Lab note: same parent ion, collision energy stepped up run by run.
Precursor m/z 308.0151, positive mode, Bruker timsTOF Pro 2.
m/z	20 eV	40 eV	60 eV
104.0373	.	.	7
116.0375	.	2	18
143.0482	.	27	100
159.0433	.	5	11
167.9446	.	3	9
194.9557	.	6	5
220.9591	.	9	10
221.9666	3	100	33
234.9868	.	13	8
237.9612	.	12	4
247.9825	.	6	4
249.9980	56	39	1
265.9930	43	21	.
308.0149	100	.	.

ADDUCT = [M+H]+
FORMULA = C11H10BrN5O
SMILES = CCn1c(-c2nonc2N)nc2cc(Br)ccc21
